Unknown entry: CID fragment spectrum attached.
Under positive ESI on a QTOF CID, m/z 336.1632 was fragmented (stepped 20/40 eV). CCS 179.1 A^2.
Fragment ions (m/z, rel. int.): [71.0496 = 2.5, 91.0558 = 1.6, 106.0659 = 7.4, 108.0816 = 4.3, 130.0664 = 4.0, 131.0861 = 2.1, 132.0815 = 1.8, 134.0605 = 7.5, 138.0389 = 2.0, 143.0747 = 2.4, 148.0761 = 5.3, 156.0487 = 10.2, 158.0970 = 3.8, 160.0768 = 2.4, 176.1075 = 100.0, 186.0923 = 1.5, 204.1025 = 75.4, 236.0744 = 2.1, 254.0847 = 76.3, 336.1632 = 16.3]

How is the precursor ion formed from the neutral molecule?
[M+H]+
Provide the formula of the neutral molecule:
C18H25NO3S
Compound:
N-{3-[(cyclohexanesulfinyl)methyl]phenyl}oxolane-2-carboxamide
Structure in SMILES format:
O=C(Nc1cccc(CS(=O)C2CCCCC2)c1)C1CCCO1
